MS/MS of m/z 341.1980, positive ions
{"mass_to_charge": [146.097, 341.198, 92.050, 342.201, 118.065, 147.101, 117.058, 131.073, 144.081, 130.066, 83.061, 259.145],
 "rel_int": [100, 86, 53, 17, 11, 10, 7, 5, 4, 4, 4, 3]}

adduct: [M+H]+
candidate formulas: C14H27F3N4S (-0.4 ppm), C13H30Cl2N6 (-0.5 ppm), C19H24N4O2 (+2.3 ppm), C12H29N4O5P (+9.3 ppm); 37 CHNOPSFCl formulas within 10 ppm
formula: C19H24N4O2
fragments: 146.097 C10H12N+; 118.065 C8H8N+; 92.050 C6H6N+
rdbe: 10
groups: amide, alcohol, pyridine, pyrazole
smiles: c1(C)cnn(C2C(O)CC2NC(=O)C2(c3cccnc3)CCCC2)c1
instrument: Bruker timsTOF Pro 2
collision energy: 20/40/60 eV combined
ccs: 182.2
